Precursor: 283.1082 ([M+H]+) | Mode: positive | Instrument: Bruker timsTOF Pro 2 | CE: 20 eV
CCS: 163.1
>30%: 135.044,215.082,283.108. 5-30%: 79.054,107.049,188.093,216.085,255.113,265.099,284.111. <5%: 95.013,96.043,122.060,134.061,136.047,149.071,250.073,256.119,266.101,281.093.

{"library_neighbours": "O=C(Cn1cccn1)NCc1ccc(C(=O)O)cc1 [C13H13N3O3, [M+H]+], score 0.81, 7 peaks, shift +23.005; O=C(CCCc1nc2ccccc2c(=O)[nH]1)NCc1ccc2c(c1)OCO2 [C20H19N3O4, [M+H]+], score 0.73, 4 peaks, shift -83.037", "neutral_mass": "282.1004", "candidate_formulas": "C16H14N2O3 (+1.7 ppm), C13H15FN2O4 (-2.3 ppm), C15H19ClO3 (-4.8 ppm), C10H19ClN2O5 (+9.5 ppm); 32 CHNOPSFCl formulas within 10 ppm", "formula": "C16H14N2O3", "groups": "methoxy; benzene ring; furan", "smiles": "COc1ccc(-c2noc(C3CC3c3ccco3)n2)cc1"}
